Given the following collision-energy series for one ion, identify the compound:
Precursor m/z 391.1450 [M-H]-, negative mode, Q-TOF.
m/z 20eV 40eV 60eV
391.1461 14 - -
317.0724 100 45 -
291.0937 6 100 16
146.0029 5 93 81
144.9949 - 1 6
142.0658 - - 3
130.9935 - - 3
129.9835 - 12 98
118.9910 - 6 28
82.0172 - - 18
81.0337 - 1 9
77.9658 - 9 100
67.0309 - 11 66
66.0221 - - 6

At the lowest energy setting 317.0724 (C14H13N4O3S-) is the base peak; at the highest, 77.9658 (NO2S-) is.
- MS2 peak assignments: 317.0724 C14H13N4O3S-; 291.0937 C13H15N4O2S-; 146.0029 C3H4N3O2S-; 129.9835 C3H2N2O2S-; 77.9658 NO2S-; 67.0309 C3H3N2-
- What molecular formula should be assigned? C18H24N4O4S
- Tentative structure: CC(C)(C)OC(=O)NCc1ccc2c(c1)CCC2NS(=O)(=O)c1cn[nH]c1
